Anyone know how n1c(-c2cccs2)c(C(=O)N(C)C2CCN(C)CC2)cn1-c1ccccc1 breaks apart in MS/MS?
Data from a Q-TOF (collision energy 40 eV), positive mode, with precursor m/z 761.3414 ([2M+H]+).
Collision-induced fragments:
mz,intensity,formula
98.0961,3,C6H12N+
253.0402,3,
253.0439,10,C14H9N2OS+
381.1739,100,C21H25N4OS+
